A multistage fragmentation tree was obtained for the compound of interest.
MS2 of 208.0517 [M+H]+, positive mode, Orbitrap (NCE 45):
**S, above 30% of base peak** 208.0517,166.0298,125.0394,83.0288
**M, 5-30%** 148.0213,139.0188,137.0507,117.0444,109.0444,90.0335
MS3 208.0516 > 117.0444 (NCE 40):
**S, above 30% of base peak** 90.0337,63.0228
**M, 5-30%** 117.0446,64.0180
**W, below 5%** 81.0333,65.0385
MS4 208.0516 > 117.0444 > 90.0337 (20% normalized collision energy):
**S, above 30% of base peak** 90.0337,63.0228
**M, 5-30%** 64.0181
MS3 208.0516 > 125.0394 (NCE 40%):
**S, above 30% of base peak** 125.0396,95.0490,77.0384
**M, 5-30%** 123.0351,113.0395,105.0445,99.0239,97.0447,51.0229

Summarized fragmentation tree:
C9H7FN3O2+ -(C2HN3O)-> C7H6FO+
- Neutral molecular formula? C9H6FN3O2
- Candidate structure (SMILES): O=C(O)c1ccc(-n2cncn2)c(F)c1
